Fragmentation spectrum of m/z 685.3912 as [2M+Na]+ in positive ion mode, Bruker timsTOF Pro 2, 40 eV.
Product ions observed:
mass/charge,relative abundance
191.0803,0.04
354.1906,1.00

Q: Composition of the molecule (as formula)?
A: C17H25N5O2
Q: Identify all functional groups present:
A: amide, nitrile, urea
Q: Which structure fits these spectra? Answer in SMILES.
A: C(#N)c1cc(NC(=O)NCC2(C(N)=O)CCCC2)n(C(C)(C)C)c1
Q: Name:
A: 1-({[(1-tert-butyl-4-cyano-1H-pyrrol-2-yl)carbamoyl]amino}methyl)cyclopentane-1-carboxamide
